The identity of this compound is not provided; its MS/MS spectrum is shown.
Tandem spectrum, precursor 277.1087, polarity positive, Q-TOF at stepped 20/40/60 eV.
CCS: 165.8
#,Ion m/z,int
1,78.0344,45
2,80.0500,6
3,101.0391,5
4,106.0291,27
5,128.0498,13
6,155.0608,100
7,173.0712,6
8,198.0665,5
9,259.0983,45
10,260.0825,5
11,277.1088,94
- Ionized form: [M+H]+
- Neutral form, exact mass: 276.1011
- Calculated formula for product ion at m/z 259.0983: C16H11N4+
- What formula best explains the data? C16H12N4O
- Tentative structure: O=C(Nc1ccc(-c2ccccn2)cn1)c1cccnc1
